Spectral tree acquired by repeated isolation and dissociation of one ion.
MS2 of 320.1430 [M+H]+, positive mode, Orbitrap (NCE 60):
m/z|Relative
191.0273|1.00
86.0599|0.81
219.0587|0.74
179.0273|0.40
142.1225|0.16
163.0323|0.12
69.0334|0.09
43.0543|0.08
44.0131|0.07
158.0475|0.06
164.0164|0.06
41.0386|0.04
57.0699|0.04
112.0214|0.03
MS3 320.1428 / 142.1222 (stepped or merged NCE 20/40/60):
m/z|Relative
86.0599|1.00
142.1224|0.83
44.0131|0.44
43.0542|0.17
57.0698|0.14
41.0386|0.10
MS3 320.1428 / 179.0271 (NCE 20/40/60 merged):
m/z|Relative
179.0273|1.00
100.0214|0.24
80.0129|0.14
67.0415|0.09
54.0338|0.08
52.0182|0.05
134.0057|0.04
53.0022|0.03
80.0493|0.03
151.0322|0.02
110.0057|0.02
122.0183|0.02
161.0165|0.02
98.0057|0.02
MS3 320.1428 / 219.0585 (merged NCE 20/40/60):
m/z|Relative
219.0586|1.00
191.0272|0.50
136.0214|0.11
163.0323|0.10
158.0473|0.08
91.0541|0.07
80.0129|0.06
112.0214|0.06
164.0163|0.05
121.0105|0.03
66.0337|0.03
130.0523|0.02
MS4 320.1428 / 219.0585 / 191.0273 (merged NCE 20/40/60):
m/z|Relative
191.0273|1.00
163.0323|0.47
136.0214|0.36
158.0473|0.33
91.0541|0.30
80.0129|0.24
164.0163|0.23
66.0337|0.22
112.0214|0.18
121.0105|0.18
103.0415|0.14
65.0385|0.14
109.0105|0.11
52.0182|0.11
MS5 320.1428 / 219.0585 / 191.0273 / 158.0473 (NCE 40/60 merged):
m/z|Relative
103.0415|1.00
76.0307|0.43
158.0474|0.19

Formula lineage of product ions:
C16H22N3O2S+, minus C8H6N2OS gives C8H16NO+
C16H22N3O2S+, minus C8H15NO gives C8H7N2OS+
C16H22N3O2S+, minus C5H11NO gives C11H11N2OS+, minus C2H4 gives C9H7N2OS+, minus HS gives C9H6N2O+
Formula	C16H21N3O2S
Smiles	CCC(C)NC(=O)CCCn1nc(-c2cccs2)ccc1=O
